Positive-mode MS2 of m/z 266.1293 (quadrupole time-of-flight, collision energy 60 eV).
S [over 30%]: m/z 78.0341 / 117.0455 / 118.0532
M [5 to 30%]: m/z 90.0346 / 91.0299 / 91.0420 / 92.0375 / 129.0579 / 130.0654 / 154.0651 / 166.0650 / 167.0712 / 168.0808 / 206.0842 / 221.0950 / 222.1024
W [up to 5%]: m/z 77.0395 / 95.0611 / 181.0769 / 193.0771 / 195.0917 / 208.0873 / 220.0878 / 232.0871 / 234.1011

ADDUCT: [M+H]+
FORMULA: C16H15N3O
SMILES: CCc1ccccc1NC(=O)c1ccc2nccn2c1
